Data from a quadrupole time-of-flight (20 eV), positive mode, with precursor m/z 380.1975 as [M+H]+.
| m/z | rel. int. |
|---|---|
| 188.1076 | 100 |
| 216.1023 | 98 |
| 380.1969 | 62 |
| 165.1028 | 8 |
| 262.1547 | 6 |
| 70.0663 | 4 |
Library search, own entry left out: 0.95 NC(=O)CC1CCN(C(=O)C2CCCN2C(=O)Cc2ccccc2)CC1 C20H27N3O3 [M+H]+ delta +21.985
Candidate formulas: C22H25N3O3 (+1.7 ppm), C12H23F2N9O3 (+2.7 ppm), C16H26N7O2P (+4.4 ppm), C17H31FNO5P (-5.7 ppm), C20H24F3N3O (+8.1 ppm); 59 CHNOPSFCl formulas within 10 ppm
Elemental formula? C22H25N3O3
Can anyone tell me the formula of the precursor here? C22H26N3O3+
Structure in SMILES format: O=C(C1CCCN1C(=O)Cc1ccccc1)N1CCC(Oc2ccccn2)C1
